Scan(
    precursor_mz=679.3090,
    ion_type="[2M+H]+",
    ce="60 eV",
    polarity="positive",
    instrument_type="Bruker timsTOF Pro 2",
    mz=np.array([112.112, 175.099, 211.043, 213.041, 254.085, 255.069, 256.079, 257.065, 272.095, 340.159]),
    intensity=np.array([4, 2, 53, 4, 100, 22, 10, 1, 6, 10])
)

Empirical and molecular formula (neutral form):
C17H25NO4S
MS2 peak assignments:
340.159 C17H26NO4S+; 272.095 C12H18NO4S+; 255.069 C12H15O4S+; 254.085 C12H16NO3S+; 211.043 C10H11O3S+; 112.112 C7H14N+
Molecular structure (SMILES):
CCc1ccc(C(=O)N2CCOCC2(C)CC)cc1S(C)(=O)=O
